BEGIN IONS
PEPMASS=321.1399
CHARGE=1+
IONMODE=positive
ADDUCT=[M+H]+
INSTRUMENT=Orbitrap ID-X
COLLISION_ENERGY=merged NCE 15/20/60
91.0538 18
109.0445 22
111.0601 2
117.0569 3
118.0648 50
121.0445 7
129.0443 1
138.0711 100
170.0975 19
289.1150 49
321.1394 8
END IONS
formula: C17H18F2N2O2
smiles: COC(CNC(=O)NCc1ccc(F)cc1)c1cccc(F)c1
